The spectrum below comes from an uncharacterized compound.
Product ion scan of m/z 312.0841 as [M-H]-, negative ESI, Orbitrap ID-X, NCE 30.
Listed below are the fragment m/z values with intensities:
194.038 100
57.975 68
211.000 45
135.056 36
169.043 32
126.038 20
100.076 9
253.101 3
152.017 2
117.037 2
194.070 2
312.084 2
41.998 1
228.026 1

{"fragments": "211.000 C8H7N2OS2-; 169.043 C7H9N2OS-; 126.038 C6H8NS-; 100.076 C5H10NO-; 57.975 CNS-", "formula": "C13H19N3O2S2", "groups": "amide; thiophene", "name": "4,5-dimethyl-2-{[(3-methylbutanoyl)carbamothioyl]amino}thiophene-3-carboxamide", "smiles": "Cc1sc(NC(=S)NC(=O)CC(C)C)c(C(N)=O)c1C"}
